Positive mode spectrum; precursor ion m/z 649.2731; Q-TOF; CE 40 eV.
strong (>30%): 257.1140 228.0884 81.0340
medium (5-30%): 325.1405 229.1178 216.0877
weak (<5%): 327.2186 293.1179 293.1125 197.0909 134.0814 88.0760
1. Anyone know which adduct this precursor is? [2M+H]+
2. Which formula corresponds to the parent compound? C15H20N2O6
3. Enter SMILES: COCCN(CC(=O)O)C(=O)C1CC(=O)N(Cc2ccco2)C1
